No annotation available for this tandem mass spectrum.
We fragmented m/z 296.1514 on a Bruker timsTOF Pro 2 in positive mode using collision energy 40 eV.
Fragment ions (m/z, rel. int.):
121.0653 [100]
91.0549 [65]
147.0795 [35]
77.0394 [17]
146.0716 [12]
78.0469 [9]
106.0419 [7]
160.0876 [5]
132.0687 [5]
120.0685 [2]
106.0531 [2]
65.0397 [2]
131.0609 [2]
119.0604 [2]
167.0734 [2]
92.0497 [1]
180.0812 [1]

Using [M+H]+, the arithmetic 296.1514 - 1.0073 gives 295.1441 Da for M.
With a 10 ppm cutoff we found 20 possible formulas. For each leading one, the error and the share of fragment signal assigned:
C13H18FN5O2 -1.1 ppm, 100%
C16H17N5O +2.8 ppm, 100%
C14H22N3O2P -2.8 ppm, 100%
C15H22ClN3O -3.4 ppm, 99%
C13H21N5OS -8.7 ppm, 99%
Coverage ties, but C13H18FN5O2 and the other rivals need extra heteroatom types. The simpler C16H17N5O is right (+2.8 ppm; RDBE 11).
Interpretation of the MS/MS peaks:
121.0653 C8H9O+, loss of C8H9N5
91.0549 C7H7+, loss of C9H11N5O; benzyl/tropylium
78.0469 C6H6+, loss of C10H12N5O
77.0394 C6H5+, loss of C10H13N5O; phenyl
Assign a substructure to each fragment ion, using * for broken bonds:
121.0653 *Cc1cccc(OC)c1
91.0549 *Cc1cccc(*)c1
Hit: N-[(3-methoxyphenyl)methyl]-3-(5-methyl-1H-1,2,3,4-tetrazol-1-yl)aniline, C16H17N5O, c1cc(CNc2cccc(-n3nnnc3C)c2)cc(OC)c1
